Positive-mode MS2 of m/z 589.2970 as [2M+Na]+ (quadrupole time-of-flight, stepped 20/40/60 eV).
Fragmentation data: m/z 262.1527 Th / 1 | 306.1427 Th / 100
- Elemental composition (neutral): C13H21N3O4
- Which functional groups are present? amide; methoxy; piperidine
- SMILES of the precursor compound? COCc1nn(CC(=O)N2CC(C)CC(C)C2)c(=O)o1
